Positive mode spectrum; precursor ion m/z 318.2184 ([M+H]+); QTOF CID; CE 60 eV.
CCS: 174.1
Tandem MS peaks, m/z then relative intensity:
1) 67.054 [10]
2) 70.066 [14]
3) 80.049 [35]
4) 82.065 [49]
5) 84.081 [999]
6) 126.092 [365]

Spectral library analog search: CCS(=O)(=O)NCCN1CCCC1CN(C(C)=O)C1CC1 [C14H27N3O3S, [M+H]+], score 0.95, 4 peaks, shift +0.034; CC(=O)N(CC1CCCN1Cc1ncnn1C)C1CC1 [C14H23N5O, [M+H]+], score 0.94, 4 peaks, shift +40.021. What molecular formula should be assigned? C18H27N3O2. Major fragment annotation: 126.092 C7H12NO+, 84.081 C5H10N+, 82.065 C5H8N+, 80.049 C5H6N+. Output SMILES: N(CC1CCCN1Cc1cccc(OCC)n1)(C(C)=O)C1CC1.
